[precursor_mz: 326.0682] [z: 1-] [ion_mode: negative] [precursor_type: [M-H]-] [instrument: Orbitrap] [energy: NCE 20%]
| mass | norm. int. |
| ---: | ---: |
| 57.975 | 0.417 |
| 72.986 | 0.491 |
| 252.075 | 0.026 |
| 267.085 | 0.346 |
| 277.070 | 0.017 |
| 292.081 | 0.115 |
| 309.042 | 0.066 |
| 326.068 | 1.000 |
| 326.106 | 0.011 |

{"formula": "C13H12F3N5S", "neutral_losses": "H3N (ammonia) to 309.042", "smiles": "N(NC(N)=S)c1nc(-c2cccc(C)c2)cc(C(F)(F)F)n1"}
